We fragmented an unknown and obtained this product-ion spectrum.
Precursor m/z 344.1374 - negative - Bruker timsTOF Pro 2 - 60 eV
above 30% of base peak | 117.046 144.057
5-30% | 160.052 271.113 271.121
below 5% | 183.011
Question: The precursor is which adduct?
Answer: [M+HCOO]-
Question: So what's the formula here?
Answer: C15H17N5O2
Question: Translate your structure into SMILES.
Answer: NC(=O)C1CCCN(C(=O)c2ccc(-n3cnnc3)cc2)C1
Question: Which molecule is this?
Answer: 1-[4-(4H-1,2,4-triazol-4-yl)benzoyl]piperidine-3-carboxamide
